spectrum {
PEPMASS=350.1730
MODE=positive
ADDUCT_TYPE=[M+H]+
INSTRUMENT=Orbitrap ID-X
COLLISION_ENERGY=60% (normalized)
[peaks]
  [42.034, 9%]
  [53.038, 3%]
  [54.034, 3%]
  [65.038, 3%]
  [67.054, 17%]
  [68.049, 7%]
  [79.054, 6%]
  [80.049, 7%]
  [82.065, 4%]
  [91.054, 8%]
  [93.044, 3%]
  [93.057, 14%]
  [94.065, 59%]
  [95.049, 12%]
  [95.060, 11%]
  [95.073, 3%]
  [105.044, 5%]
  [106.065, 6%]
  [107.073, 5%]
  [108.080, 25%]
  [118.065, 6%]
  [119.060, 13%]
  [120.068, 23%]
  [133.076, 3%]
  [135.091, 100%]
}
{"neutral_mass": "349.1669", "precursor_ion": "C17H25ClN5O+", "fragments": "135.091 C8H11N2+, 120.068 C7H8N2+, 119.060 C7H7N2+, 108.080 C7H10N+, 95.049 C6H7O+, 94.065 C6H8N+, 93.057 C6H7N+, 67.054 C5H7+", "formula": "C17H24ClN5O", "rdbe": "8", "groups": "alcohol, secondary amine, pyrazole, aryl chloride", "smiles": "Cn1cc(CNC2CC(Cn3cc(Cl)cn3)CC2O)c(C2CC2)n1"}
